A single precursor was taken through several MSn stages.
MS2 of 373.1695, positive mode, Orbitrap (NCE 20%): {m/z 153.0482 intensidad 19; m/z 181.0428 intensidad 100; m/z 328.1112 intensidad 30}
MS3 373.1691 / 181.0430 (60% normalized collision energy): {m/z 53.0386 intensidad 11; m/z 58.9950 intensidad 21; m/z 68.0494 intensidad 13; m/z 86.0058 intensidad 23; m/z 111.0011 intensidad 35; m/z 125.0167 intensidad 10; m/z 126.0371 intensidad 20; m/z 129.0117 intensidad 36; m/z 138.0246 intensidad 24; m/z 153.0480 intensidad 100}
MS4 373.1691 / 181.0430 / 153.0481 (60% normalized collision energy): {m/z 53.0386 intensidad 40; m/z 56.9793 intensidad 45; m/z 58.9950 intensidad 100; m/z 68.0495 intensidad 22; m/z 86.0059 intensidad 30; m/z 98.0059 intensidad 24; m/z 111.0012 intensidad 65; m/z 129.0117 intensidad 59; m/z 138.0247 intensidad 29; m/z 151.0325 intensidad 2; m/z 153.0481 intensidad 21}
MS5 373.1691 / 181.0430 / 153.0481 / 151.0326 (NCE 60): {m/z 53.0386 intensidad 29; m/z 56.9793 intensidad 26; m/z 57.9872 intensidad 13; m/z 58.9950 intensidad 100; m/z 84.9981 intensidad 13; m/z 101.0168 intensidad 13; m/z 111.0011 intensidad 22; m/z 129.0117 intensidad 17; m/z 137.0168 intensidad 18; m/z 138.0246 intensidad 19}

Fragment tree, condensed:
C19H25N4O2S+, minus C11H16N2O gives C8H9N2OS+, minus CO gives C7H9N2S+, minus H2 gives C7H7N2S+
Q: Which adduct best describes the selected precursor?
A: [M+H]+
Q: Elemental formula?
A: C19H24N4O2S
Q: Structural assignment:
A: CN(C)C(=O)C(Cc1ccccc1)NC(=O)C1CCCN1c1nccs1
